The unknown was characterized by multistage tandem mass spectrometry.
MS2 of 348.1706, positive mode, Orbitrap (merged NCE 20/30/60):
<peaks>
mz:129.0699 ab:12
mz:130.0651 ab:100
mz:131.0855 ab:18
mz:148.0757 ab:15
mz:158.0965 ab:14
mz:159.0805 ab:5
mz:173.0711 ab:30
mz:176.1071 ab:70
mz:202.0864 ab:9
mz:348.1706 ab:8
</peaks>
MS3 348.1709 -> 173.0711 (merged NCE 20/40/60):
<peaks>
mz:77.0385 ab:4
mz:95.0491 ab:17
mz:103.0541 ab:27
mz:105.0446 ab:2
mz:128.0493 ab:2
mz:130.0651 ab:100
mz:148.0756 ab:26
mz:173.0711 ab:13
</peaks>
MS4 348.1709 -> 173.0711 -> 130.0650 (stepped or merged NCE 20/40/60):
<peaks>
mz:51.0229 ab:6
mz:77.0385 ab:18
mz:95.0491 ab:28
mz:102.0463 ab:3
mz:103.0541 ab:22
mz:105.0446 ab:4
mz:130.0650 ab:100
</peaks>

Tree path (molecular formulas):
C21H22N3O2+ -(C11H13NO)-> C10H9N2O+ -(CHNO)-> C9H8N+
Question: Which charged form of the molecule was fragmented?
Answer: [M+H]+
Question: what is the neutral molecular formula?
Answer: C21H21N3O2
Question: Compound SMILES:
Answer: O=C(NCc1cccc2cc[nH]c12)N1CCC2(C1)OCc1ccccc12
